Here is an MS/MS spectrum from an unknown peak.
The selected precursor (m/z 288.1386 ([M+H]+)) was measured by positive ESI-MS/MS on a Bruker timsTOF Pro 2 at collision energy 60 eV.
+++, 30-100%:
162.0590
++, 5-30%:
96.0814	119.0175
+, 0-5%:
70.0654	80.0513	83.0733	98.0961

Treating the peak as [M+H]+ leaves a neutral of 288.1386 - 1.0073 = 287.1313 Da.
Mass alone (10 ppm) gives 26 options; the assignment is C12H21N3O3S, error +3.3 ppm, RDBE 4.
Diagnostic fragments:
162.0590 C6H12NO2S+, loss of C6H10N2O
119.0175 C4H7O2S+, loss of C8H15N3O
96.0814 C6H10N+, loss of C6H12N2O3S
Hence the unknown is CC(C)(C)c1noc(CN(C)C2CCS(=O)(=O)C2)n1, corresponding to C12H21N3O3S.
